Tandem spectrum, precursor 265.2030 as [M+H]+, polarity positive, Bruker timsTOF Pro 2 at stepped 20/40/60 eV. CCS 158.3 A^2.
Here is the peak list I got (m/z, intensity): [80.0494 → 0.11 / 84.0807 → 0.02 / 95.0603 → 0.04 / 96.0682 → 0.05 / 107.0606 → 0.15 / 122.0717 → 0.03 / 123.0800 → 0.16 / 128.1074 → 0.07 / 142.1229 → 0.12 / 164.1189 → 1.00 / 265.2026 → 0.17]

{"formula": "C14H24N4O", "smiles": "N(CC(C)N1CCOCC1C)c1nc(C)cnc1C"}
